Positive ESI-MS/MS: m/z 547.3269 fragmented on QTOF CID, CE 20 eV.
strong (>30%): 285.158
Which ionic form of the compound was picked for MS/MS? [2M+Na]+
State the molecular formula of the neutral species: C15H22N2O2
Interpreted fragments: 285.158 C15H22N2NaO2+
